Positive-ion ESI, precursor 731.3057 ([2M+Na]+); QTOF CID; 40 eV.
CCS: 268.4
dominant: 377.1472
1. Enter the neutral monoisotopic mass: 354.1580
2. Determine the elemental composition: C20H22N2O4
